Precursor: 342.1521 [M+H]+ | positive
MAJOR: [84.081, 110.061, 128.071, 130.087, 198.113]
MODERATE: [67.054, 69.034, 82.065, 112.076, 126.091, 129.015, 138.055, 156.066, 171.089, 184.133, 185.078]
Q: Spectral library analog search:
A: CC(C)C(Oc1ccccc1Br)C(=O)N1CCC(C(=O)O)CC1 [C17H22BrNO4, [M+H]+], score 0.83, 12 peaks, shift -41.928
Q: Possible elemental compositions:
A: C10H21F2N7O2S (+0.8 ppm), C12H27N3O4S2 (+1.5 ppm), C17H21F2NO4 (+2.8 ppm), C12H22ClF2N5O2 (+5.3 ppm); 49 CHNOPSFCl formulas within 10 ppm
Q: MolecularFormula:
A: C17H21F2NO4
Q: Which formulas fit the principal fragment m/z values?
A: 198.113 C10H16NO3+, 185.078 C10H11F2O+, 156.066 C7H10NO3+, 130.087 C6H12NO2+, 128.071 C6H10NO2+, 112.076 C6H10NO+, 110.061 C6H8NO+, 84.081 C5H10N+
Q: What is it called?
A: 1-[2-(2,4-difluorophenoxy)-3-methylbutanoyl]piperidine-4-carboxylic acid
Q: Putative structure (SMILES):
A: CC(C)C(Oc1ccc(F)cc1F)C(=O)N1CCC(C(=O)O)CC1
Q: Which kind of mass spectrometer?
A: Bruker timsTOF Pro 2
Q: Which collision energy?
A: 40 eV
Q: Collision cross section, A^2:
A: 175.4
